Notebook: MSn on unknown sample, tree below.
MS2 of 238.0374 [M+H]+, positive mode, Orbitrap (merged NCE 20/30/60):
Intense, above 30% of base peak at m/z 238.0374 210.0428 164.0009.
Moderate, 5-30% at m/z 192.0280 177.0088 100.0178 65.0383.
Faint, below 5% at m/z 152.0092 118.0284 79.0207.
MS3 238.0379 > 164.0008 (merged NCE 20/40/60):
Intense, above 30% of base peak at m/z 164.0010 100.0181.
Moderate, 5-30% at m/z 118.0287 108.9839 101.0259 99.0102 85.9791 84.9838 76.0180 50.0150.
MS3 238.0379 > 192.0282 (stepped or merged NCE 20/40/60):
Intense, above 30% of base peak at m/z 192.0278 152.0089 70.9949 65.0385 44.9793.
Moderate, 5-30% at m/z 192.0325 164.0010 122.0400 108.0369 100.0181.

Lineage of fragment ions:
C10H9ClN3O2+ -(C3H6O2)-> C7H3ClN3+
FORMULA: C10H8ClN3O2
SMILES: n1c(C2CC2)cc(C(=O)O)n2ncc(Cl)c12
